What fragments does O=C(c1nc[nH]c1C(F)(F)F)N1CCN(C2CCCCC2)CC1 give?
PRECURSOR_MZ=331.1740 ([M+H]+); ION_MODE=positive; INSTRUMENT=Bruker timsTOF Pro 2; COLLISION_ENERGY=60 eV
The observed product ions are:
strong (>30%): 163.0128 [C5H2F3N2O+] 162.0286 [C5H3F3N3+] 142.0218 87.0921 [C4H11N2+]
medium (5-30%): 206.0549 [C7H7F3N3O+] 143.0059 [C5HF2N2O+] 135.0170 [C4H2F3N2+] 115.9949
CCS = 176.8
